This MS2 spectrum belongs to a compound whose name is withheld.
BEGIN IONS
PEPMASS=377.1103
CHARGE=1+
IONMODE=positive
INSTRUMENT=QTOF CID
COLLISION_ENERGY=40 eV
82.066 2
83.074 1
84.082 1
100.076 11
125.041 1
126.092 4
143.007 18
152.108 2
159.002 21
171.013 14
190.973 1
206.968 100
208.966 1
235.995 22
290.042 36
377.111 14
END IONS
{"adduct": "[M+H]+", "precursor_ion": "C16H23ClFN2O3S+", "neutral_losses": "C4H9NO (morpholine) to 290.042", "formula": "C16H22ClFN2O3S", "smiles": "Cc1cc(S(=O)(=O)N2CCCC2CN2CCOCC2)c(Cl)cc1F"}
